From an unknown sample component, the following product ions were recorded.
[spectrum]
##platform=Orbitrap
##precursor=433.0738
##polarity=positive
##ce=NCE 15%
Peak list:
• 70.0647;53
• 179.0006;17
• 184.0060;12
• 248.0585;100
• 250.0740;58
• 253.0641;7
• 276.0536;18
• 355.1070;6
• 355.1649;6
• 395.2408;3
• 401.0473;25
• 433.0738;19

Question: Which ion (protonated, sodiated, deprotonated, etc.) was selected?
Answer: [M+H]+
Question: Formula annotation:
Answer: C19H17ClN4O4S
Question: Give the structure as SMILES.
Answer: c1cc(NC(=O)N2CCCC2c2nc(-c3cccc(Cl)c3)no2)c(C(=O)OC)s1
Question: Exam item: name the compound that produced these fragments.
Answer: METHYL 3-({2-[3-(3-CHLOROPHENYL)-1,2,4-OXADIAZOL-5-YL]PYRROLIDINE-1-CARBONYL}AMINO)THIOPHENE-2-CARBOXYLATE
